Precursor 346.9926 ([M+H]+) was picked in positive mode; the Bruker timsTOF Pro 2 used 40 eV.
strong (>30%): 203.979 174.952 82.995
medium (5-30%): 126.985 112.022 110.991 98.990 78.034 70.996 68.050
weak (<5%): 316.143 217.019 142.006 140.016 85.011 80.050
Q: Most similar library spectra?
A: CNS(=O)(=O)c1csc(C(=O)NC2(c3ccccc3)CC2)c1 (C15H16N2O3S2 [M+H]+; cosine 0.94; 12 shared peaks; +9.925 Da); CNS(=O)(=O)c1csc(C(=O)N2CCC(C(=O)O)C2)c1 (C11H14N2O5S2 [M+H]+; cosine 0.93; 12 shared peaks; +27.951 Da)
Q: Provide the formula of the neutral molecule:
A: C12H11ClN2O4S2
Q: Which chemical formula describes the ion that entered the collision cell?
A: C12H12ClN2O4S2+
Q: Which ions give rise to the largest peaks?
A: 203.979 C6H6NO3S2+; 174.952 C5H3O3S2+; 110.991 C5H3OS+; 82.995 C4H3S+; 78.034 C5H4N+
Q: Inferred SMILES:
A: CNS(=O)(=O)c1csc(C(=O)Nc2ccc(Cl)cc2O)c1
